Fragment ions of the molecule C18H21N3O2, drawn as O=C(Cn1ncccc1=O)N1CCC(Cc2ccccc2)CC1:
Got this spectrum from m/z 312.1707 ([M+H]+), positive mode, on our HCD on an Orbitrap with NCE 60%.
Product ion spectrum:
peaks = [
    (176.1435, 0.87, "C12H18N+"),
    (137.0344, 0.17, "C6H5N2O2+"),
    (131.0854, 0.04, "C10H11+"),
    (127.0500, 0.31),
    (117.0697, 0.12, "C9H9+"),
    (109.0394, 1.00, "C5H5N2O+"),
    (97.0393, 0.99, "C4H5N2O+"),
    (91.0539, 0.18, "C7H7+"),
    (81.0444, 0.19, "C4H5N2+"),
    (54.0336, 0.03, "C3H4N+")
]
